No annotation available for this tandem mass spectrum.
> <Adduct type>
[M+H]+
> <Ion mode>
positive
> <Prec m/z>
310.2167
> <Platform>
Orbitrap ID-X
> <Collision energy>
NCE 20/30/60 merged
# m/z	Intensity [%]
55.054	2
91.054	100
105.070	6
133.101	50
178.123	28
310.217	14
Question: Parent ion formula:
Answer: C21H28NO+
Question: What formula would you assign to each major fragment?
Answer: 178.123 C11H16NO+, 133.101 C10H13+, 91.054 C7H7+
Question: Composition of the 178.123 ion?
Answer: C11H16NO+
Question: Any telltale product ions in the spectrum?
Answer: 91.054 = benzyl/tropylium
Question: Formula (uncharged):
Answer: C21H27NO
Question: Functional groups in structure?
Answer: amide, benzene ring
Question: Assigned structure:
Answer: C(C(=O)NC(c1ccccc1)C(C)C)(c1ccccc1)C(C)C
